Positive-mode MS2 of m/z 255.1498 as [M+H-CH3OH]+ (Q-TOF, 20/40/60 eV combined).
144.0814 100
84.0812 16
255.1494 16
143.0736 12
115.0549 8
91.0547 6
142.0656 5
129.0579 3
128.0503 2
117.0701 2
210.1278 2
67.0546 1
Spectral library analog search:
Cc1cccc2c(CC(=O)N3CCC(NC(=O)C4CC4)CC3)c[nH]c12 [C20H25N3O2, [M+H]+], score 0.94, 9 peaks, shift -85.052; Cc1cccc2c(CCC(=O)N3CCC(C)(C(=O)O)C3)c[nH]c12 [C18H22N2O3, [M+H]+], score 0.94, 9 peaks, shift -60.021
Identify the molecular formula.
C17H22N2O2
Major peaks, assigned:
144.0814 C10H10N+; 143.0736 C10H9N+; 142.0656 C10H8N+; 129.0579 C9H7N+; 115.0549 C9H7+; 84.0812 C5H10N+
Which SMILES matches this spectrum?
COC1(CNC(=O)Cc2c[nH]c3cc(C)ccc23)CCC1
Common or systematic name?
N-[(1-methoxycyclobutyl)methyl]-2-(6-methyl-1H-indol-3-yl)acetamide
